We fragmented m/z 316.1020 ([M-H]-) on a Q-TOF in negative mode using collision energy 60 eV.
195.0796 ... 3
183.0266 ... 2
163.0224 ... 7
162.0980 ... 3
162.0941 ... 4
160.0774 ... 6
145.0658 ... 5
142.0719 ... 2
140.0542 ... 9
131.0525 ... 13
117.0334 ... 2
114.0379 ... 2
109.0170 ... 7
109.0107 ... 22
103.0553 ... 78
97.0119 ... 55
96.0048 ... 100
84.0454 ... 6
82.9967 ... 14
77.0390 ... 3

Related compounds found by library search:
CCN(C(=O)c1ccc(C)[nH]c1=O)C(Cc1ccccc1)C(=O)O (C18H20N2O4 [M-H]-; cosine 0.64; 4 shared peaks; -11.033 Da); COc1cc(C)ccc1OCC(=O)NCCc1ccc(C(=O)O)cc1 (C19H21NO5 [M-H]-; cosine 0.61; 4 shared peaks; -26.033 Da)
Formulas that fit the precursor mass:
C17H19NO3S (+2.2 ppm), C9H15F4N5O3 (-5.8 ppm), C10H19F3N3O3P (-7.4 ppm), C14H23NO3S2 (-8.4 ppm), C14H15N5O4 (-9.9 ppm); 50 CHNOPSFCl formulas within 10 ppm
Top-ranked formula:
C17H19NO3S
Precursor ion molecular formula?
C17H18NO3S-
Which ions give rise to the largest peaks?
103.0553 C8H7-; 97.0119 C5H5S-; 96.0048 C5H4S-
Substructure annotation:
carboxylic acid, amide, benzene ring, thiophene
Translate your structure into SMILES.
CN(CCc1cccs1)C(=O)CCc1ccc(C(=O)O)cc1
